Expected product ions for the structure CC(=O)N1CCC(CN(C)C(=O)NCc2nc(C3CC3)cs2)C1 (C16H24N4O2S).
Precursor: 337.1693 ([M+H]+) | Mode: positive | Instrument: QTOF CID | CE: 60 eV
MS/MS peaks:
 Peak m/z intensity annotation
-----------------------------
   77.038      0.09
   82.065      0.75    C5H8N+
   84.081      0.44   C5H10N+
   94.065      0.12    C6H8N+
   97.011      1.00
   98.019      0.58
  105.057      0.11    C7H7N+
  110.019      0.11    C6H6S+
  111.026      0.26
  115.123      0.10  C6H15N2+
  138.037      0.90   C7H8NS+
CCS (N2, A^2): 174.4
